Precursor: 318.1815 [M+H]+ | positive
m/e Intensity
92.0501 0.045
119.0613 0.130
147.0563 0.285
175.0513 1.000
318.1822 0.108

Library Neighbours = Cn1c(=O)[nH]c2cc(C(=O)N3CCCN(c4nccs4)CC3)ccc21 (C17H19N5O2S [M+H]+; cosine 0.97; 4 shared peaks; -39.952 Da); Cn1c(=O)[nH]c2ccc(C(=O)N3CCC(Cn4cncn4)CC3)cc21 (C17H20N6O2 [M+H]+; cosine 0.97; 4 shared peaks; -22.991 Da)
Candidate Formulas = C17H23N3O3 (+0.9 ppm), C15H25F2N3S (+1.6 ppm), C11H24N7O2P (+4.1 ppm), C16H28ClNO3 (-4.9 ppm), C10H20FN9O2 (+5.8 ppm); 23 CHNOPSFCl formulas within 10 ppm
Formula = C17H23N3O3
Fragments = 175.0513 C9H7N2O2+; 147.0563 C8H7N2O+; 119.0613 C7H7N2+; 92.0501 C6H6N+
Smiles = CCOCC1CCCN(C(=O)c2ccc3c(c2)[nH]c(=O)n3C)C1
Instrument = Bruker timsTOF Pro 2
Collision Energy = 20/40/60 eV combined
Ccs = 177.6
